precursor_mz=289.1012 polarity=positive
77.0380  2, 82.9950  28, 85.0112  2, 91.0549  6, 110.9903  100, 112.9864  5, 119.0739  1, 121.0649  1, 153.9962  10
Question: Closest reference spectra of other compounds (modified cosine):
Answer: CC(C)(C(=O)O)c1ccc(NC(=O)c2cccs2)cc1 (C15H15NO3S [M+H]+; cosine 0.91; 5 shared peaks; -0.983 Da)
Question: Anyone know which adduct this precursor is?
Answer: [M+H]+
Question: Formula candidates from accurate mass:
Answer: C15H16N2O2S (+2.3 ppm), C14H21ClO2S (-4.0 ppm), C10H17ClN6S (+5.3 ppm), C7H21ClN6S2 (-6.4 ppm); 42 CHNOPSFCl formulas within 10 ppm
Question: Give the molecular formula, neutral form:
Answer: C15H16N2O2S
Question: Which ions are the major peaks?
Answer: 153.9962 C6H4NO2S+, 110.9903 C5H3OS+, 91.0549 C7H7+, 82.9950 C4H3S+
Question: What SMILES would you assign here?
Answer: CCc1cc(NC(=O)c2ccc(C(N)=O)s2)ccc1C
Question: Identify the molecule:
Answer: N2-(3-ethyl-4-methylphenyl)thiophene-2,5-dicarboxamide
Question: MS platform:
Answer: Bruker timsTOF Pro 2
Question: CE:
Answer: 60 eV
Question: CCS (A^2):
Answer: 172.4
